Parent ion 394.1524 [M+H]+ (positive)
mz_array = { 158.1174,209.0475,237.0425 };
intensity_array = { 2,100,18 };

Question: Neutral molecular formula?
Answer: C19H24ClN3O4
Question: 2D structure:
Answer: CCOC(=O)C1CCCN(C(=O)CN2CCN(c3cccc(Cl)c3)C2=O)C1
Question: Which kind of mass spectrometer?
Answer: Orbitrap ID-X
Question: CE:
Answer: NCE 30
